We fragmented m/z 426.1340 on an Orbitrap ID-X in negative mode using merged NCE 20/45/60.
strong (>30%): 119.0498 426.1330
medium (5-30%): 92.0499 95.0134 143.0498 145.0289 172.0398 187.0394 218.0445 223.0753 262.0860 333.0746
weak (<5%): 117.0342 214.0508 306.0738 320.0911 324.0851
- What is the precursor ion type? [M-H]-
- What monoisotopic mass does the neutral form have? 427.1420
- Report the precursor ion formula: C26H20NO5-
- Note: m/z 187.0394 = C11H7O3-
- Which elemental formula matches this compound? C26H21NO5
- Ring/double-bond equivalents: 17
- Annotated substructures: amide; ketone; phenol; benzene ring
- Candidate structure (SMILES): O=C(C=Cc1ccc(O)cc1)C(C(=O)C=Cc1ccc(O)cc1)C(=O)Nc1ccccc1
- Proper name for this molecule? CMC2.24
